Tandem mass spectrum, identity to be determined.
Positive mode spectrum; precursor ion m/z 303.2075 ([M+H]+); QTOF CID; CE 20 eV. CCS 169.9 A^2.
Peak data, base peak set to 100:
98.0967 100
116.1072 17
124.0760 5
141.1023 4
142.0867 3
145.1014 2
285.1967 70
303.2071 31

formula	C18H26N2O2
smiles	C1CC(CNC(=O)N2CCCC(C)(O)C2)(c2ccccc2)C1
name	3-hydroxy-3-methyl-N-[(1-phenylcyclobutyl)methyl]piperidine-1-carboxamide
